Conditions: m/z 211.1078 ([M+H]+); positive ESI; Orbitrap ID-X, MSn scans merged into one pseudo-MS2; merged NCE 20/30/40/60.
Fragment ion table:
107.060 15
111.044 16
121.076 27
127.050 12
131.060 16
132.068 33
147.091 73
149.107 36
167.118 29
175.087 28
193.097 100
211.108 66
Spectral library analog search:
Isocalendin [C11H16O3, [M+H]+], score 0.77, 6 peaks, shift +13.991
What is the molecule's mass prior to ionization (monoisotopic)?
210.1004
Proposed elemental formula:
C10H14N2O3
Which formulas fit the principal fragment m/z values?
193.097 C10H13N2O2+, 175.087 C10H11N2O+, 167.118 C9H15N2O+, 149.107 C9H13N2+, 147.091 C9H11N2+, 132.068 C8H8N2+, 131.060 C8H7N2+, 121.076 C7H9N2+
Identify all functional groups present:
carboxylic acid, imidazole
Write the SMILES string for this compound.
Cn1ccnc1C1OCCCC1C(=O)O
